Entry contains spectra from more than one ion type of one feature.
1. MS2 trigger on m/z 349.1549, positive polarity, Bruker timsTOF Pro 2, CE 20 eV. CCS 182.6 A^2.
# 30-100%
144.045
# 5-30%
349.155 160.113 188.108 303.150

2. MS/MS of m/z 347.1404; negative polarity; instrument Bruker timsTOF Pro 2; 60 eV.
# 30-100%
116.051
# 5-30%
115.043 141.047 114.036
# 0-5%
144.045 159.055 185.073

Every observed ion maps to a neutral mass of 348.1476 from 349.1549 as [M+H]+, 348.1477 from 347.1404 as [M-H]-.
Molecular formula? C21H20N2O3
Assign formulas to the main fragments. from the [M-H]- precursor, 144.045 C9H6NO-; 141.047 C9H5N2-; 116.051 C8H6N-; 115.043 C8H5N-; 114.036 C8H4N-
SMILES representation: c1cc2cccc(C(=O)N3CCC(C(=O)O)(c4ccccc4)CC3)c2[nH]1
Identify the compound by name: 1-(1H-indole-7-carbonyl)-4-phenylpiperidine-4-carboxylic acid
